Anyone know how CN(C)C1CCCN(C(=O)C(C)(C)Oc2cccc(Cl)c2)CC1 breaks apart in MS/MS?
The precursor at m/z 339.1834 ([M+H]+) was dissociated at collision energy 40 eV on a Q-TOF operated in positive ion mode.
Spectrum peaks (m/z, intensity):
mz,intensity,formula
169.042,100,C9H10ClO+
98.096,81,C6H12N+
96.081,58,C6H10N+
166.123,43,C10H16NO+
129.010,21,C6H6ClO+
141.010,21,
138.128,14,C9H16N+
69.034,12,C4H5O+
84.081,10,C5H10N+
112.076,6,C6H10NO+
141.139,5,C8H17N2+
82.065,4,C5H8N+
168.137,4,C10H18NO+
111.000,3,C6H4Cl+
124.112,2,C8H14N+
79.054,2,C6H7+
Ion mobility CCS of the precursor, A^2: 174.9
